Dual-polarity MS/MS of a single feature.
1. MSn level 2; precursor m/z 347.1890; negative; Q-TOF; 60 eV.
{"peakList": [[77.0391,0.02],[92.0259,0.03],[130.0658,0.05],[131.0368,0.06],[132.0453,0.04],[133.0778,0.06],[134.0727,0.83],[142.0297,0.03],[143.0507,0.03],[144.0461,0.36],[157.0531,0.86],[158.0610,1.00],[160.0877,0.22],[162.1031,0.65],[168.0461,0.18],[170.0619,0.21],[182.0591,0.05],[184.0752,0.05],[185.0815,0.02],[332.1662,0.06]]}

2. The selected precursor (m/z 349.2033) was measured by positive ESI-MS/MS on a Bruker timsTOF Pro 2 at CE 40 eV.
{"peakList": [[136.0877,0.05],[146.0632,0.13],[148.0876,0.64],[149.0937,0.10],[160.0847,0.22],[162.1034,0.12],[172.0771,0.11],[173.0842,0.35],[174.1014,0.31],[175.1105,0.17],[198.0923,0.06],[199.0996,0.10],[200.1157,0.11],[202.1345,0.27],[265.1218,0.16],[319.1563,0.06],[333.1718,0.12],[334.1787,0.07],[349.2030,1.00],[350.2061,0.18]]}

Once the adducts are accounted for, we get 348.1963 from 347.1890 as [M-H]-, 348.1960 from 349.2033 as [M+H]+.
FORMULA: C21H24N4O
FRAGMENTS: from the [M+H]+ precursor, 333.1718 C20H21N4O+, 265.1218 C16H15N3O+, 202.1345 C12H16N3+, 174.1014 C10H12N3+, 148.0876 C8H10N3+
SMILES: COc1ccc2[nH]cc(C3CCN(c4ccnc(C5CC5)n4)CC3)c2c1
